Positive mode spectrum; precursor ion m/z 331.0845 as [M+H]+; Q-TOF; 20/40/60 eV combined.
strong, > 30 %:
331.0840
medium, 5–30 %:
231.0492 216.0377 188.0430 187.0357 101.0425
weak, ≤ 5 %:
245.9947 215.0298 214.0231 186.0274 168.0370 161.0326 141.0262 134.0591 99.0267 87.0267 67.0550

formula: C13H13F3N4OS
smiles: O=C(NC1CCCSC1)c1nc(C(F)(F)F)n2ccncc12
